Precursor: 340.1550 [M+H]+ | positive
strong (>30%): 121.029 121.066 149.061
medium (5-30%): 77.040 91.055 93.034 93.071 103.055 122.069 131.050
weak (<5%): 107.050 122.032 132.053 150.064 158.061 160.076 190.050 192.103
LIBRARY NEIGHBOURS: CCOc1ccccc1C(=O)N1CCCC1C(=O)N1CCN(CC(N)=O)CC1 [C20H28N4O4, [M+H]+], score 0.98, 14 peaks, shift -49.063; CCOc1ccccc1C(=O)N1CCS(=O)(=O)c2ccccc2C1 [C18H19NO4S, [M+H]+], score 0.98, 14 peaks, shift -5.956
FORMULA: C20H21NO4
FRAGMENTS: 149.061 C9H9O2+; 131.050 C9H7O+; 121.066 C8H9O+; 121.029 C7H5O2+; 103.055 C8H7+; 93.071 C7H9+; 93.034 C6H5O+; 91.055 C7H7+
RDBE: 11
GROUPS: ester, amide, methoxy, benzene ring
SMILES: CCOc1ccccc1C(=O)N1CCCc2c(C(=O)OC)cccc21
INSTRUMENT: Bruker timsTOF Pro 2
COLLISION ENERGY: 40 eV
CCS: 179.3
